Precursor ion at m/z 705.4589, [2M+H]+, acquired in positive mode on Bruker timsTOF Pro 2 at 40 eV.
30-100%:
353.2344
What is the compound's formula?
C21H28N4O
Give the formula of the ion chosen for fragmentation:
C42H57N8O2+
